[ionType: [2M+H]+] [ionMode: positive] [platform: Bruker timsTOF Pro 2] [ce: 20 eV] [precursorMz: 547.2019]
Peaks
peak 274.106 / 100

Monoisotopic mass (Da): 273.0977
Best-fit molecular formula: C13H14F3NO2
